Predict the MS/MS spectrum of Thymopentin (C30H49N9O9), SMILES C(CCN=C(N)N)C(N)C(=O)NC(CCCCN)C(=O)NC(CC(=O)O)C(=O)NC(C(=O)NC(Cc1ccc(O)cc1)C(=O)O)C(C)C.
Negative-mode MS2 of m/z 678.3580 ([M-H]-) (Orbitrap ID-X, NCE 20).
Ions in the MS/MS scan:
moz = np.array([359.123,377.133,660.345,678.357])
ab = np.array([42,20,28,100])
annotation = ["","","C30H46N9O8-","C30H48N9O9-"]
